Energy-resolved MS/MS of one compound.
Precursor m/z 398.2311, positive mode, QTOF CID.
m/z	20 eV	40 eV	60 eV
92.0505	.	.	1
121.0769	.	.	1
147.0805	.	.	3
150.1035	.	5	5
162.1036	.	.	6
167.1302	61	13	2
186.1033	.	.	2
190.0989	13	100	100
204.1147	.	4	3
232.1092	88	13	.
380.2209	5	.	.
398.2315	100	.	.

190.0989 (C10H12N3O+) becomes the base peak at high energy, while 398.2315 (C20H28N7O2+) holds that role at low energy.
Adduct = [M+H]+
Fragments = 232.1092 C12H14N3O2+; 190.0989 C10H12N3O+; 167.1302 C8H15N4+
Formula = C20H27N7O2
Smiles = O=c1[nH]c2c(c(C)nn2C)c(C)c1CCC(=O)NCc1cc(C)nc(N(C)C)n1
